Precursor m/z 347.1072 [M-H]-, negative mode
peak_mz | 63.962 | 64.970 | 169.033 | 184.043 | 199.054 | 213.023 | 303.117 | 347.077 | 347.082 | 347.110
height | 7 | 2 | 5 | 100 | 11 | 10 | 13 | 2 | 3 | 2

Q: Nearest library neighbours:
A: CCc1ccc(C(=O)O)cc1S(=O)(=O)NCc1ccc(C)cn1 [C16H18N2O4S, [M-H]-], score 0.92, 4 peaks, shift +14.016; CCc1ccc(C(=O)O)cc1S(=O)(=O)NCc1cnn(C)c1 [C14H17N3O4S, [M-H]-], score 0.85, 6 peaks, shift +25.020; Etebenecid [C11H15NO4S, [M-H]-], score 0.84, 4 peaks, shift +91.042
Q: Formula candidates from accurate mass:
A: C17H20N2O4S (+0.3 ppm), C16H18FN4O2P (-1.9 ppm), C14H21FN2O5S (-3.0 ppm), C18H21FN2S2 (+4.2 ppm); 50 CHNOPSFCl formulas within 5 ppm
Q: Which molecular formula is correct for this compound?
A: C17H20N2O4S
Q: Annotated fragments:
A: 303.117 C16H19N2O2S-; 213.023 C9H9O4S-; 199.054 C8H11N2O2S-; 184.043 C8H10NO2S-; 169.033 C8H9O2S-; 63.962 O2S-
Q: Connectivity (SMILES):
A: CCc1cccnc1CNS(=O)(=O)c1cc(C(=O)O)cc(C)c1C
Q: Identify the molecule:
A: 3-{[(3-ethylpyridin-2-yl)methyl]sulfamoyl}-4,5-dimethylbenzoic acid
Q: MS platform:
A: Orbitrap ID-X
Q: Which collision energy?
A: NCE 30
